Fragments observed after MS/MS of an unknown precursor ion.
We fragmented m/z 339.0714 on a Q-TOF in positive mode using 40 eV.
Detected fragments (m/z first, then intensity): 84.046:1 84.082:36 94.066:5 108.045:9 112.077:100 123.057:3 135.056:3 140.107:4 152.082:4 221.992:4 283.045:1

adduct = [M+H]+
precursor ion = C15H20BrN2O2+
formula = C15H19BrN2O2
groups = amide; benzene ring; piperidine; aryl bromide
smiles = c1cc(Br)ccc1NC(=O)C1CCN(C(=O)CC)CC1
